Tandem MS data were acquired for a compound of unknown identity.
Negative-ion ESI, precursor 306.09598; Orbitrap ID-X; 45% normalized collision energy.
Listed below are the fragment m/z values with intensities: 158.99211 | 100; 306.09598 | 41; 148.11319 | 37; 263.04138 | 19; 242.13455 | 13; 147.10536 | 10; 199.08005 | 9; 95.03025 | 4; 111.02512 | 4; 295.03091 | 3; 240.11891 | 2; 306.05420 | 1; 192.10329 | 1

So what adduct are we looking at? [M-H]-. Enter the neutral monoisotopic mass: 307.1042. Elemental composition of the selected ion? C16H17FNO2S-. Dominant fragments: 158.99211 C6H4FO2S-; 148.11319 C10H14N-; 147.10536 C10H13N-; 95.03025 C6H4F-. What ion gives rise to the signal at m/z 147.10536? C10H13N-. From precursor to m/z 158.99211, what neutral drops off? C10H13N. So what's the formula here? C16H18FNO2S. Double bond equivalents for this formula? 8. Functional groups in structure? aniline nitrogen, sulfonamide, benzene ring, aryl fluoride. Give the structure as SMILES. CCCCc1ccc(NS(=O)(=O)c2ccc(F)cc2)cc1.
